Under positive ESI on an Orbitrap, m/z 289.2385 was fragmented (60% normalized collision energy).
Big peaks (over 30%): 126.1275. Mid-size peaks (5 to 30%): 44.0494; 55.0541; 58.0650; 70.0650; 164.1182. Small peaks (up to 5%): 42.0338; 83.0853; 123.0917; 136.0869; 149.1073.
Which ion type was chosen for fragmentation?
[M+H]+
Exact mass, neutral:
288.2314
Which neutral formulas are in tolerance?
C17H28N4 (-0.6 ppm), C16H32O4 (+4.0 ppm), C14H29FN4O (-4.6 ppm)
Elemental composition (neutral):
C17H28N4
Fragment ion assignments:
164.1182 C9H14N3+, 136.0869 C7H10N3+, 126.1275 C8H16N+, 70.0650 C4H8N+, 58.0650 C3H8N+, 55.0541 C4H7+, 44.0494 C2H6N+
Q: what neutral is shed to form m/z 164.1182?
C8H15N
Which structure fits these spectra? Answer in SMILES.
Cc1nc2c(c(NC(C)C3CCN(C)CC3)n1)CCCC2
